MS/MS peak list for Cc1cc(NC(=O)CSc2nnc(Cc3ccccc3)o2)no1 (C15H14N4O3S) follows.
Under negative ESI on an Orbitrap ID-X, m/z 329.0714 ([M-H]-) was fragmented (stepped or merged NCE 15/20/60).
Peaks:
|Mass|abundance|
|:---|:---|
|255.0878|100|
|57.9751|67|
|191.0276|44|
|122.0353|29|
|41.9980|28|
|114.9965|27|
|97.0401|24|
|211.0286|22|
|329.0705|17|
|82.0292|13|
|159.0556|11|
|196.0178|6|
|171.0226|6|
|170.0148|6|
|116.0499|3|
|174.0664|2|
|41.0140|2|
